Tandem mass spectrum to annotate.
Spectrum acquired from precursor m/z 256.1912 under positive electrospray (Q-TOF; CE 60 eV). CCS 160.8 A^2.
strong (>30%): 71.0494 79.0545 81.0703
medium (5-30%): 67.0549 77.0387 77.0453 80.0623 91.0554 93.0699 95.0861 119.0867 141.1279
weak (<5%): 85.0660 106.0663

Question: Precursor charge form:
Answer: [M+H]+
Question: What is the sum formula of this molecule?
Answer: C14H25NO3
Question: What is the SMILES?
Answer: CC(C)CC1OCCCC1NC(=O)C1CCCO1
